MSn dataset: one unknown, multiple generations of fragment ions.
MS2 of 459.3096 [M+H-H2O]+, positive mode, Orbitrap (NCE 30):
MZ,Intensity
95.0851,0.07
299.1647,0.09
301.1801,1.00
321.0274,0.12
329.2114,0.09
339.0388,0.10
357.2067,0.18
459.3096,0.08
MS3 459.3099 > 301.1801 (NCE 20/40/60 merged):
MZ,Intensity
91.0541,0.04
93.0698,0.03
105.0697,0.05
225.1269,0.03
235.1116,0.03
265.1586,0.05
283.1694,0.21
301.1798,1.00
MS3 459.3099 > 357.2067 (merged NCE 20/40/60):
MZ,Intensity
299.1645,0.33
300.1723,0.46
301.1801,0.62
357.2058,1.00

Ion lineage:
C28H43O5+ -(C9H18O2)-> C19H25O3+
C28H43O5+ -(C6H14O)-> C22H29O4+
{"formula": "C28H44O6", "smiles": "C=C(CC(O)C(C)(O)C1CCC2(O)C3=CC(=O)C4CC(O)C(O)CC4(C)C3CCC12C)C(C)C", "name": "Ergosta-7,24(28)-dien-6-one, 2,3,14,20,22-pentahydroxy-, (2beta,3beta,5beta,22R)-"}
